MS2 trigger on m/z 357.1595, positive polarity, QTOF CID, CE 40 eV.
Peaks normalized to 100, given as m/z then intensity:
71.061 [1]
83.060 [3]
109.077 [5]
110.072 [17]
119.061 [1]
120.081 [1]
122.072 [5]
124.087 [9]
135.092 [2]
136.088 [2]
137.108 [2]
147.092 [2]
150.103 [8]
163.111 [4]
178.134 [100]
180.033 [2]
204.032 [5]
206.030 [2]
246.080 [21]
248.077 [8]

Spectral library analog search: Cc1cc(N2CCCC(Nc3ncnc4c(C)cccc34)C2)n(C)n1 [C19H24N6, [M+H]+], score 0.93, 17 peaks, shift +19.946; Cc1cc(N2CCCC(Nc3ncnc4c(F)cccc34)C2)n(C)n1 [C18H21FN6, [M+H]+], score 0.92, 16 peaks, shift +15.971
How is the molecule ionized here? [M+H]+
What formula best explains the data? C18H21ClN6
What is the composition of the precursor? C18H22ClN6+
Functional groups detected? benzene ring; piperidine; pyrazole; pyrimidine; aryl chloride
Canonical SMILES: Cc1cc(N2CCCC(Nc3ncnc4cc(Cl)ccc34)C2)n(C)n1
